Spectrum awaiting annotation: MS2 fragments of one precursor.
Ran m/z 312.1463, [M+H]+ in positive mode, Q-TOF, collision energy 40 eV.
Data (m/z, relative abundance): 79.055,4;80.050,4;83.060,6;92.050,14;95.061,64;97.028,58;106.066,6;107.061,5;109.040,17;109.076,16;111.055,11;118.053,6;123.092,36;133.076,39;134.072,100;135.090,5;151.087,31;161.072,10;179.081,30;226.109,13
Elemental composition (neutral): C16H17N5O2. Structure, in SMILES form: Cn1cc(C2OCCC2C(=O)Nc2n[nH]c3ccccc23)cn1.
